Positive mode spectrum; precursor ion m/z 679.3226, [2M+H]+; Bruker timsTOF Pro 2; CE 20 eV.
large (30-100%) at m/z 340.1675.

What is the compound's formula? C19H21N3O3
Determine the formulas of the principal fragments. 340.1675 C19H22N3O3+
